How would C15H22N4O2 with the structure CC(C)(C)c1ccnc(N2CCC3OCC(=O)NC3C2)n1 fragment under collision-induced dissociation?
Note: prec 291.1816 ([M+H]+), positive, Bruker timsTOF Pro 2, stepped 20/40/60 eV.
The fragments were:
134.0722   4% C7H8N3+,
148.0884   4% C8H10N3+,
164.1187   9% C9H14N3+,
174.1033   4% C10H12N3+,
186.1032   11% C11H12N3+,
200.1189   6% C12H14N3+,
201.1263   8%,
204.1503   5% C12H18N3+,
216.1500   21% C13H18N3+,
234.1611   4% C13H20N3O+,
261.1355   4% C13H17N4O2+,
291.1830   100% C15H23N4O2+
Collision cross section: 170.4
